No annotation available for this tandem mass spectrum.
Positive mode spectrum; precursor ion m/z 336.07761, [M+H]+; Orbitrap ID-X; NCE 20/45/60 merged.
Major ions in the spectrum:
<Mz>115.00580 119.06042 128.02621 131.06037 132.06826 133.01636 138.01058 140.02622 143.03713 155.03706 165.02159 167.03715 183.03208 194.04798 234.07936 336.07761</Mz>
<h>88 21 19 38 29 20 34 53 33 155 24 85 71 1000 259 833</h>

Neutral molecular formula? C15H15Cl2N5
Groups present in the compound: nitrile; pyridine; pyrazole; aryl chloride
Propose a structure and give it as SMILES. Cc1nc(N2CC(Cn3cc(Cl)cn3)C2)c(C#N)c(C)c1Cl
